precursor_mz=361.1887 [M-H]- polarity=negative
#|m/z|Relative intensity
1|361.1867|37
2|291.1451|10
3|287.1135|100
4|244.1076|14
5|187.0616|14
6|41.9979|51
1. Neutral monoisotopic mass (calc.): 362.1954
2. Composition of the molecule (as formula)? C18H26N4O4
3. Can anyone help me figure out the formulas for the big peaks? 291.1451 C14H19N4O3-, 41.9979 CNO-
4. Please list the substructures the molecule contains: amide, carbamate, pyridine
5. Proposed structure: CC(C)C(=O)Nc1ncccc1C(=O)NC1CN(C(=O)OC(C)(C)C)C1
6. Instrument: Orbitrap ID-X
7. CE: NCE 20%
